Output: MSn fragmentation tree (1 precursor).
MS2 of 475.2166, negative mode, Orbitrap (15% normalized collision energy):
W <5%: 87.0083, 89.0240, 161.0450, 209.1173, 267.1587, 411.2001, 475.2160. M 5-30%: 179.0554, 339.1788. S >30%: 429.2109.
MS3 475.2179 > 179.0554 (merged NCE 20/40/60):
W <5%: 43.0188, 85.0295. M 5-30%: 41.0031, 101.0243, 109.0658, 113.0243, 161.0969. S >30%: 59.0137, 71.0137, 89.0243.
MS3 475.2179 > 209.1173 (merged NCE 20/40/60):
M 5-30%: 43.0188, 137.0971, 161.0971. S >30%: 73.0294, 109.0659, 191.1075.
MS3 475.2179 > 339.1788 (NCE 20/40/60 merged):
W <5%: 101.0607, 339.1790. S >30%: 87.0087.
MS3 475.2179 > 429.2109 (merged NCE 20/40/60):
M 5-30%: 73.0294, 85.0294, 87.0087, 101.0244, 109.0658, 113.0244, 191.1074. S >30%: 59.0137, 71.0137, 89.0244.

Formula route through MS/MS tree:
C22H35O11- -(C16H24O5)-> C6H11O6-
C22H35O11- -(C10H18O8)-> C12H17O3-
C22H35O11- -(C4H8O5)-> C18H27O6-
C22H35O11- -(CH2O2)-> C21H33O9-
1. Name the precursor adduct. [M+HCOO]-
2. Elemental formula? C21H34O9
3. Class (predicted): Terpene glycosides
4. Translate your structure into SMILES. OC1C(OC2CC(C)C3CC(=O)C(C)=C3CC2(O)C(C)(C)O)OC(CO)C(O)C1O
